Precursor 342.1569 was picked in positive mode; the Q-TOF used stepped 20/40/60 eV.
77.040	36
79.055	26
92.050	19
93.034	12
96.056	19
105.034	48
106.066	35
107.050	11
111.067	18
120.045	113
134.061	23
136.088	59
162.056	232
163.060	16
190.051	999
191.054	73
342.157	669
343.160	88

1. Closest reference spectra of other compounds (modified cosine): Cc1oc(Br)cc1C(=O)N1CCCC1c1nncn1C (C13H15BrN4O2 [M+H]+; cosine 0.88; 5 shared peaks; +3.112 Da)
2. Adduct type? [M+H]+
3. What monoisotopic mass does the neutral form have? 341.1488
4. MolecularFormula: C17H19N5O3
5. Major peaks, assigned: 190.051 C10H8NO3+; 162.056 C9H8NO2+; 120.045 C7H6NO+
6. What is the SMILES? Cc1nnc(CNC(=O)c2ccc3c(c2)N(C)C(=O)CO3)n1C1CC1
